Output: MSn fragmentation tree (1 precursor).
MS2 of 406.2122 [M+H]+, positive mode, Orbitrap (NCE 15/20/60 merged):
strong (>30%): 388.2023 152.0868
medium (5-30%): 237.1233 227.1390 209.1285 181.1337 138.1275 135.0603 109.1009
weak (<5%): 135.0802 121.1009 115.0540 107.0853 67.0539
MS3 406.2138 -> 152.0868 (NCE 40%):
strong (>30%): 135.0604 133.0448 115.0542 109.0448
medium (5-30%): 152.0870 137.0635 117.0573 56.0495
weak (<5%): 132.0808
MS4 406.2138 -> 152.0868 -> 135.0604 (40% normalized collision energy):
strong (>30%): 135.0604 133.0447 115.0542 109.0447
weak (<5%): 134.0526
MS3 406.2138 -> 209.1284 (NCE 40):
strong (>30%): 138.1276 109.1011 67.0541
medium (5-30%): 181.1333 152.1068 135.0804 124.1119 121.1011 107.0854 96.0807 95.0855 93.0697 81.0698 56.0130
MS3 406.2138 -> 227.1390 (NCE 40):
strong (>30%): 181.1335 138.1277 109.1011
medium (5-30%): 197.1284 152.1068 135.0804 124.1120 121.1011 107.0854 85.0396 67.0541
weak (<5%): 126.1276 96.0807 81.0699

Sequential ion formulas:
C21H29FN3O4+ -(C12H18N2O4)-> C9H11FN+ -(H3N)-> C9H8F+
C21H29FN3O4+ -(C10H12FNO2)-> C11H17N2O2+
formula: C21H28FN3O4
smiles: CC1CC(C)CC2(C1)NC(=O)N(CC(=O)NC(C)C(O)c1ccc(F)cc1)C2=O
